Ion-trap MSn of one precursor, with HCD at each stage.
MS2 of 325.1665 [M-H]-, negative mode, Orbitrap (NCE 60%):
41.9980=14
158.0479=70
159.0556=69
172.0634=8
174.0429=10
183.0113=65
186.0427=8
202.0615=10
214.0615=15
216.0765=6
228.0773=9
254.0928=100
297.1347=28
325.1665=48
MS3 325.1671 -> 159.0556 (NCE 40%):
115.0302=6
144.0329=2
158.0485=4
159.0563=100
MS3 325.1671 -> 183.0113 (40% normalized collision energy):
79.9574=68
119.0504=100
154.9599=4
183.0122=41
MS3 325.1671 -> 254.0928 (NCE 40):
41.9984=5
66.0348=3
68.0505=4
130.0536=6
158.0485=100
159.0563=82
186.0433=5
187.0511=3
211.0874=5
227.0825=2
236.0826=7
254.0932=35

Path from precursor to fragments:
C18H21N4O2- -(C9H14N2O)-> C9H7N2O-
C18H21N4O2- -(C4H9N)-> C14H12N3O2-
formula	C18H22N4O2
smiles	Cc1ccc2c(=O)c(C(=O)N3CCC(N4CCCC4)C3)c[nH]c2n1
